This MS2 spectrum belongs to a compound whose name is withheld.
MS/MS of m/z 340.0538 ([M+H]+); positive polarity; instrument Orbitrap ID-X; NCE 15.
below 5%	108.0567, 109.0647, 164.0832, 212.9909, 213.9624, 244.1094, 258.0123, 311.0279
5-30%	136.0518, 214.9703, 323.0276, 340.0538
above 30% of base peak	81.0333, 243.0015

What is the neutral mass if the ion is [M+H]+? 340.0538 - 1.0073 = 339.0465 Da.
Elemental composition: C15H18BrNO3, -1.4 ppm, RDBE 7.
Working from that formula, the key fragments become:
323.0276 C15H16BrO3+, loss of ammonia (H3N)
243.0015 C10H12BrO2+, loss of C5H7NO
214.9703 C8H8BrO2+, loss of C7H11NO
81.0333 C5H5O+, loss of C10H14BrNO2
Solution: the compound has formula C15H18BrNO3 and SMILES CCOc1c(CNCc2ccco2)cc(Br)cc1OC.
